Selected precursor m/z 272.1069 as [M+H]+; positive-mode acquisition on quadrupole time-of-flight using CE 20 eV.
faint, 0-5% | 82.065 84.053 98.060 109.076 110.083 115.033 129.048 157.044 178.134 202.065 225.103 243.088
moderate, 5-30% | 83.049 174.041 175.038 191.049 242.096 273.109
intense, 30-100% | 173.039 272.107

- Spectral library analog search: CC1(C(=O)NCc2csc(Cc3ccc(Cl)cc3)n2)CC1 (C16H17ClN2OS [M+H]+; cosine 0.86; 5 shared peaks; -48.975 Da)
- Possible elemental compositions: C11H15ClFN5 (-1.4 ppm), C11H17N3O3S (+2.1 ppm), C10H19ClFNO4 (+3.5 ppm), C13H15F2NO3 (-8.8 ppm); 26 CHNOPSFCl formulas within 10 ppm
- what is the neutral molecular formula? C11H17N3O3S
- Precursor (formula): C11H18N3O3S+
- Candidate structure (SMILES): CCn1cc(S(=O)(=O)NC2C3COCC32)nc1C
